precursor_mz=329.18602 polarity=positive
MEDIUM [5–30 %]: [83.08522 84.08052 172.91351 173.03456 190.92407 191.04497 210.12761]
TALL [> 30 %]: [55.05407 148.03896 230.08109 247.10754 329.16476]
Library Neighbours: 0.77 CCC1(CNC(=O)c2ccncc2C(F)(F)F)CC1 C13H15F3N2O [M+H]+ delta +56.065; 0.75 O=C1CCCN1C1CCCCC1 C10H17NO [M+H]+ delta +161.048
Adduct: [M+H]+
Candidate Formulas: C19H24N2O3 (+0.2 ppm), C9H22F2N8O3 (+1.4 ppm), C12H30ClN4O2P (-2.3 ppm), C16H25FN2O4 (-3.3 ppm), C17H29O4P (-4.9 ppm); 19 CHNOPSFCl formulas within 5 ppm
Formula: C19H24N2O3
Fragments: 247.10754 C13H15N2O3+; 230.08109 C13H12NO3+; 191.04497 C9H7N2O3+; 173.03456 C9H5N2O2+; 148.03896 C8H6NO2+; 84.08052 C5H10N+; 83.08522 C6H11+; 55.05407 C4H7+
Groups: amide, imide, benzene ring
Smiles: CC(C)CN1C(=O)c2ccc(C(=O)NC3CCCCC3)cc2C1=O
Name: N-Cyclohexyl-2-isobutyl-1,3-dioxo-5-isoindolinecarboxamide
Instrument: Orbitrap ID-X
Collision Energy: 45% (normalized)
